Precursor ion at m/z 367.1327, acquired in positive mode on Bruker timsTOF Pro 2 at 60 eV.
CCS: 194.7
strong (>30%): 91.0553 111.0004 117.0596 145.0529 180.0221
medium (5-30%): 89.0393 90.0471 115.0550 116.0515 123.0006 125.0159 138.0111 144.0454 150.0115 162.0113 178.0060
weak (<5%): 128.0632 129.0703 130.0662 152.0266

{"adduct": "[M+H]+", "formula": "C20H19ClN4O", "groups": "amide, benzene ring, piperidine, aryl chloride", "smiles": "O=C(c1cn(-c2cccc(Cl)c2)nn1)N1CCC(c2ccccc2)CC1"}
